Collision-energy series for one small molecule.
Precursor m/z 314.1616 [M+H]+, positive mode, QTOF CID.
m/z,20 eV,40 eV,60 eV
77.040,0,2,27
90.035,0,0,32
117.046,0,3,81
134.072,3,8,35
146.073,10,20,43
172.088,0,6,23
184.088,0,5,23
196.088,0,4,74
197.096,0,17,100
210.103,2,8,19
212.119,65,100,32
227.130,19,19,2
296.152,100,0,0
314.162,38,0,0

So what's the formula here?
C16H19N5O2
Annotated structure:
Cc1ccc(C#N)c(N2CCCC(O)(Cc3nc(C)no3)C2)n1
